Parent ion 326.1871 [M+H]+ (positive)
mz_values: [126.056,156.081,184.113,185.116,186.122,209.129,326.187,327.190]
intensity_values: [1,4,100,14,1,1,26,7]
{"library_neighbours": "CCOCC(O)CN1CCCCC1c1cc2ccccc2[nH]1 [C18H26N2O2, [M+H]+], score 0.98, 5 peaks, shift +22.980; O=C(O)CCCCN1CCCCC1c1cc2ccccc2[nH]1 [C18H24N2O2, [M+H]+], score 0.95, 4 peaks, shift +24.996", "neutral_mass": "325.1790", "formula": "C19H23N3O2", "fragments": "184.113 C13H14N+; 156.081 C11H10N+", "smiles": "O=C1CCC(=O)N1CCN1CCCCC1c1cc2ccccc2[nH]1", "instrument": "Bruker timsTOF Pro 2", "collision_energy": "20 eV", "ccs": "172.2"}
